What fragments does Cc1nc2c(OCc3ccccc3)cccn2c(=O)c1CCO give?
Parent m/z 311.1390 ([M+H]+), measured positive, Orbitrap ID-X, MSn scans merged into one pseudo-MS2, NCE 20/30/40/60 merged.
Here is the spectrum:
51.0229  5, 63.0228  5, 65.0385  46, 91.0540  100 C7H7+, 135.0551  9, 161.0709  3 C9H9N2O+, 175.0866  8 C10H11N2O+, 176.0944  3 C10H12N2O+, 225.1025  19 C14H13N2O+, 311.1394  21 C18H19N2O3+
